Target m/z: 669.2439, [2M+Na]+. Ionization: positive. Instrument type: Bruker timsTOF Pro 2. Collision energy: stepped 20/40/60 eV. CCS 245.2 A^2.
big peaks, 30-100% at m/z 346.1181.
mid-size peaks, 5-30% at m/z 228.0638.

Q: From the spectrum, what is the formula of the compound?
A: C18H17N3O3
Q: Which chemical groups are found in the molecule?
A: amide, benzene ring, piperidine, furan
Q: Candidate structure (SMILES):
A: O=C(c1ccoc1)N1CCCCC1c1nc(-c2ccccc2)no1
